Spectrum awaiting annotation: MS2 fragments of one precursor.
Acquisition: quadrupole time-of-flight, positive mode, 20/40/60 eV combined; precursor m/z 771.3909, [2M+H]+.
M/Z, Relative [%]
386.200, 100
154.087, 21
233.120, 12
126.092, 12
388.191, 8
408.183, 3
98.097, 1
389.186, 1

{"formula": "C20H24FN5O2", "smiles": "O=C1CCCCCN1CC(=O)N1CCn2c(Cc3cccc(F)c3)nnc2C1", "name": "1-(2-{3-[(3-fluorophenyl)methyl]-5H,6H,7H,8H-[1,2,4]triazolo[4,3-a]pyrazin-7-yl}-2-oxoethyl)azepan-2-one"}
